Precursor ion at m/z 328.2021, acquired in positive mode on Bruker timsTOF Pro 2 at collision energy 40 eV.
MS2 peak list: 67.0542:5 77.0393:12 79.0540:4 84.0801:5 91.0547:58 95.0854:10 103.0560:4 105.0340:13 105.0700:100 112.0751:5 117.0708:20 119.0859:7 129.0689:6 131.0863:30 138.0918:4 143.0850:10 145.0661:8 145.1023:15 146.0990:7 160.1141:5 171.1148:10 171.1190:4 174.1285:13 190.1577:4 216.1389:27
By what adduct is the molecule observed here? [M+H-CH3OH]+. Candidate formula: C20H29N3O3. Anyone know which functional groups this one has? amide; methoxy; urea; benzene ring. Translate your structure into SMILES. COCC(=O)Nc1cccc(CNC(=O)N2CC3CCCCCCC32)c1.
